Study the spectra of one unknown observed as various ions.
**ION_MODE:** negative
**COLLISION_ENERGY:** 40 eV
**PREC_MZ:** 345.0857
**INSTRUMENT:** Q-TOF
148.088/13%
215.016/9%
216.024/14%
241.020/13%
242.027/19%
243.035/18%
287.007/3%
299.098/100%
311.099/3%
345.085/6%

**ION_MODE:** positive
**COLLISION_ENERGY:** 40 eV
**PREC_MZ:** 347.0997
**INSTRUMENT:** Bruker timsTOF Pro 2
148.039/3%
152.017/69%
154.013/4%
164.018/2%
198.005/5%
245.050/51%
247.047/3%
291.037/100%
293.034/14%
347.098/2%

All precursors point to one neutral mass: 346.0930 from 345.0857 as [M-H]-; 346.0924 from 347.0997 as [M+H]+.
{"formula": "C16H18N4OS2", "fragments": "from the [M+H]+ precursor, 291.037 C12H11N4OS2+; 245.050 C11H9N4OS+", "smiles": "CC(C)(C)n1cc(-c2nc3sc4c(c3c(=O)[nH]2)CCSC4)cn1", "name": "5-(1-tert-butyl-1H-pyrazol-4-yl)-8,11-dithia-4,6-diazatricyclo[7.4.0.0,2,7]trideca-1(9),2(7),5-trien-3-one"}
